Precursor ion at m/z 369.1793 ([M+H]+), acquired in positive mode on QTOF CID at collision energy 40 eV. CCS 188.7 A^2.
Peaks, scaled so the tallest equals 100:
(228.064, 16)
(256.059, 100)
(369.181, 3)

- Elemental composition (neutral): C19H23F3N2O2
- Give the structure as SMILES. CC1CCCC(C)N1C(=O)c1cc(N2CCCC2=O)cc(C(F)(F)F)c1
